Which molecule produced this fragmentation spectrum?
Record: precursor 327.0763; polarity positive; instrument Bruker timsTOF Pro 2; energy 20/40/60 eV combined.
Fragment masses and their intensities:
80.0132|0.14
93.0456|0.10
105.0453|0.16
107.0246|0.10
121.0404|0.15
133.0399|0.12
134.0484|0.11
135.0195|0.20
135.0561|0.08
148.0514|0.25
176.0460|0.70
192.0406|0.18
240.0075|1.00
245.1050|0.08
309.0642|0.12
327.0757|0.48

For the [M+H]+ case the neutral comes to 327.0763 - 1.0073 = 326.0690 Da.
Accurate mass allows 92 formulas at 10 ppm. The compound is C12H14N4O5S (+1.6 ppm, 8 rings plus double bonds).
Explaining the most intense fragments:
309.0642 C12H13N4O4S+, loss of water (H2O)
240.0075 C8H6N3O4S+, loss of C4H9NO
176.0460 C8H6N3O2+, loss of C4H9NO3S
148.0514 C7H6N3O+, loss of C5H9NO4S
Substructure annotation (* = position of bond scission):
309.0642 *C1(C)CN(S(=O)(=O)c2cnc3c(c2)c(=O)[nH]c(=O)n3C)C1
240.0075 *S(=O)(=O)c1cnc2c(c1)c(=O)[nH]c(=O)n2C
176.0460 *c1cnc2c(c1)c(=O)[nH]c(=O)n2C
Everything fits n1cc(S(=O)(=O)N2CC(C)(O)C2)cc2c(=O)[nH]c(=O)n(C)c12, a C12H14N4O5S molecule.
Closely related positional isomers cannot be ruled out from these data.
